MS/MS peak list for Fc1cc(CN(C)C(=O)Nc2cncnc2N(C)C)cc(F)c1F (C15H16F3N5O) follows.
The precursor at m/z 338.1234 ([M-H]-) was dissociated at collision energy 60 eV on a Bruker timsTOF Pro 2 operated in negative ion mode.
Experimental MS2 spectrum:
90.999 = 13 C6F- | 111.005 = 100 C6HF2- | 131.012 = 46 C6H2F3-
